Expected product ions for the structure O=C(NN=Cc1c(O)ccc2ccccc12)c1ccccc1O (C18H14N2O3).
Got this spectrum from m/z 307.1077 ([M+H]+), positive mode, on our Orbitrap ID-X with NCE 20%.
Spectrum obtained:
91.0542:7%;
121.0284:29%;
138.0549:2%;
163.0503:8%;
170.0603:37%;
187.0869:100%;
213.0663:3%;
307.1086:18%
